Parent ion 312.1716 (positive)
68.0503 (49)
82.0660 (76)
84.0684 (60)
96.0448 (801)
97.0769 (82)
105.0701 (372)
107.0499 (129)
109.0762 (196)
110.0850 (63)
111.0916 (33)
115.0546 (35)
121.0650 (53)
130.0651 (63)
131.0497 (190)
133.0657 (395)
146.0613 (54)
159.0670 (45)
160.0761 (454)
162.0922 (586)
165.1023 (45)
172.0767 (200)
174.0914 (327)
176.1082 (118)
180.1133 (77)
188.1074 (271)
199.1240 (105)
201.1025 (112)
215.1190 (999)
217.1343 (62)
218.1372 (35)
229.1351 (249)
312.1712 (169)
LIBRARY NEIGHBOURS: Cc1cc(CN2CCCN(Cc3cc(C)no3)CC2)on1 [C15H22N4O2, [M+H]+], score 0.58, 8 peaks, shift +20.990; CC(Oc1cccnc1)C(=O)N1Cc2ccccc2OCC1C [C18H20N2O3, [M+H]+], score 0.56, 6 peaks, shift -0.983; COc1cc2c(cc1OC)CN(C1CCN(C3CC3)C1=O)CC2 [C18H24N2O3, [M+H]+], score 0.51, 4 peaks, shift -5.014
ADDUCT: [M+H-H2O]+
NEUTRAL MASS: 329.1739
CANDIDATE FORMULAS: C15H30ClF2NS (-2.0 ppm), C18H23N3O3 (+2.9 ppm), C10H28ClN7OS (-4.8 ppm), C15H24F5NO (-8.9 ppm); 34 CHNOPSFCl formulas within 10 ppm
FORMULA: C18H23N3O3
PRECURSOR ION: C18H22N3O2+
FRAGMENTS: 215.1190 C13H15N2O+; 188.1074 C12H14NO+; 174.0914 C11H12NO+; 162.0922 C10H12NO+; 160.0761 C10H10NO+; 133.0657 C9H9O+; 105.0701 C8H9+; 96.0448 C5H6NO+
SMILES: Cc1cc(CN2CCN(C(=O)CCc3ccccc3O)CC2)on1
INSTRUMENT: Bruker timsTOF Pro 2
COLLISION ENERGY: 40 eV
CCS: 175.7
